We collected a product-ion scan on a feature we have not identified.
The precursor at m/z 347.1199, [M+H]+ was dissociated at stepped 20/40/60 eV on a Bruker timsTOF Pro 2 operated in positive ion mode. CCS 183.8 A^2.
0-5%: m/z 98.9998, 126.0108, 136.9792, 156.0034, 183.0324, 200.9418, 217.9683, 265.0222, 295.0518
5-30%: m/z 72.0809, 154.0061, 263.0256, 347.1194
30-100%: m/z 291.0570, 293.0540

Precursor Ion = C15H24ClN2O3S+
Formula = C15H23ClN2O3S
Rdbe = 5
Smiles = CCN(CC)S(=O)(=O)c1cc(C(=O)NC(C)(C)C)ccc1Cl
